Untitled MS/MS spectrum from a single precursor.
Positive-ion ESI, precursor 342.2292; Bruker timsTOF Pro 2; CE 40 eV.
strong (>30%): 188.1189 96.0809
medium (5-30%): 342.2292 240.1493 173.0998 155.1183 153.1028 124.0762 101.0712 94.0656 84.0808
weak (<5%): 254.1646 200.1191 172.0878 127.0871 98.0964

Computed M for [M+H]+: 342.2292 - 1.0073 = 341.2219
Tolerance 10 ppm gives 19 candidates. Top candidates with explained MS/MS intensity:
C19H27N5O +1.1 ppm, 98%
C16H28FN5O2 -2.3 ppm, 95%
C17H32N3O2P -3.8 ppm, 77%
C16H31N5OS -8.8 ppm, 78%
Chosen: C19H27N5O. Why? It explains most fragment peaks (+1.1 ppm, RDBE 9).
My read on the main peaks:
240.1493 C15H18N3+, loss of C4H10N2O
188.1189 C11H14N3+, loss of C8H14N2O
155.1183 C8H15N2O+, loss of C11H13N3
153.1028 C8H13N2O+, loss of C11H15N3
124.0762 C7H10NO+, loss of C12H18N4
101.0712 C4H9N2O+, loss of C15H19N3
96.0809 C6H10N+, loss of C13H18N4O
94.0656 C6H8N+, loss of C13H20N4O
84.0808 C5H10N+, loss of C14H18N4O; tetrahydropyridinium (piperidine type)
The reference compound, CNC(=O)CN1CCC(Nc2ncnc3ccc(C(C)C)cc23)CC1, has the formula C19H27N5O.
